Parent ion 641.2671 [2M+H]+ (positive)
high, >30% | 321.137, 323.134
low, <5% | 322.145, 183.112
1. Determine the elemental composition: C17H21ClN2O2
2. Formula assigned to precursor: C34H43Cl2N4O4+
3. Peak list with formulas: 321.137 C17H22ClN2O2+
4. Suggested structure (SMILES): CC(NC(=O)N1CC2C3CCC(O3)C2C1)c1cccc(Cl)c1
5. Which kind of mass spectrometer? Bruker timsTOF Pro 2
6. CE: 20 eV
7. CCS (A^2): 244.3
